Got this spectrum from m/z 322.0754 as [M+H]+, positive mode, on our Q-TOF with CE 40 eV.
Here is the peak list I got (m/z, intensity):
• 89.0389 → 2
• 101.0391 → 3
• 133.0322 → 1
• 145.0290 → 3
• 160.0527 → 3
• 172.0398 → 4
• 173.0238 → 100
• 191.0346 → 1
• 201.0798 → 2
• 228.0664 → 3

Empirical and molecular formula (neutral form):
C15H15NO5S
Enter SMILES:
CC1(NC(=O)c2cc3ccccc3oc2=O)CCS(=O)(=O)C1
